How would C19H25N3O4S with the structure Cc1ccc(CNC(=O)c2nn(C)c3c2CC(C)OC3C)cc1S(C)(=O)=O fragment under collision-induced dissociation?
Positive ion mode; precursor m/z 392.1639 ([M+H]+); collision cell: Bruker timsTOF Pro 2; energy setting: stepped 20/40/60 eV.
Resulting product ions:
Ion m/z: 77.039,91.054,103.054,104.062,149.071,183.048,191.082,193.098,210.124,331.127,349.157,392.165
Rel. Int.: 3,3,4,7,62,38,5,100,3,4,4,33
annotation: C6H5+,C7H7+,C8H7+,C8H8+,C8H9N2O+,C9H11O2S+,C10H11N2O2+,C10H13N2O2+,C10H16N3O2+,-,-,C19H26N3O4S+
CCS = 193.3
